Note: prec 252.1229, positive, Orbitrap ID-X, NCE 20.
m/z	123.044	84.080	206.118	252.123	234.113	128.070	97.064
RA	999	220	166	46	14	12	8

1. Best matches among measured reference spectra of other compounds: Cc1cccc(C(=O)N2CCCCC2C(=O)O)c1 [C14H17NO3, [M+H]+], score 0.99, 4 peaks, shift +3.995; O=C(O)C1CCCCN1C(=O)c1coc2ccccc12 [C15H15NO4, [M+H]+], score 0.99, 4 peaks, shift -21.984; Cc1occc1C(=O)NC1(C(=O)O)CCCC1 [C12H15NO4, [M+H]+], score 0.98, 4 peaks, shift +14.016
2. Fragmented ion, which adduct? [M+H]+
3. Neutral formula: C13H17NO4
4. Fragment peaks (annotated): 206.118 C12H16NO2+, 123.044 C7H7O2+, 84.080 C5H10N+
5. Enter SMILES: Cc1cc(C)c(C(=O)N2CCCCC2C(=O)O)o1
